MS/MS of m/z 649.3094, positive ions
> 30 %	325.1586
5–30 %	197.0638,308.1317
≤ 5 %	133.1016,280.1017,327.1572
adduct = [2M+H]+
formula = C16H24N2O3S
groups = lactam, sulfonamide, benzene ring
smiles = CC(C)(C)c1ccc(S(=O)(=O)NC2CCNC(=O)CC2)cc1
instrument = Bruker timsTOF Pro 2
collision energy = 40 eV
ccs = 252.9
